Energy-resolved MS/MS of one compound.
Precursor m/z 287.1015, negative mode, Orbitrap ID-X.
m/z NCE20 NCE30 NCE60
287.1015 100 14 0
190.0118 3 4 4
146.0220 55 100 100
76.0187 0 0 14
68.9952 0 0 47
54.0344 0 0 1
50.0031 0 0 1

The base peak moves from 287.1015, C13H14F3N2O2-, at the lowest energy to 146.0220, C6H3F3N-, at the highest.
Question: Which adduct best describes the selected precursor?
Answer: [M-H]-
Question: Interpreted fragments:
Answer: 146.0220 C6H3F3N-; 76.0187 C5H2N-; 68.9952 CF3-
Question: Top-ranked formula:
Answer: C13H15F3N2O2
Question: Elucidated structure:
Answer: O=C(NCC1CCCOC1)c1ccc(C(F)(F)F)nc1
